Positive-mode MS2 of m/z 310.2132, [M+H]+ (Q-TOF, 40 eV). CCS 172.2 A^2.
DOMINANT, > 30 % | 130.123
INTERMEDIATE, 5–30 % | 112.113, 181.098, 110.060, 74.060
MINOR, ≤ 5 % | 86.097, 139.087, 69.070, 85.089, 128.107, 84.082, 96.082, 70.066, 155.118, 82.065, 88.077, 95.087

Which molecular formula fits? C16H27N3O3. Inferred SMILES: CCC1(C)CN(C(=O)NCCCc2c(C)noc2C)CCO1.
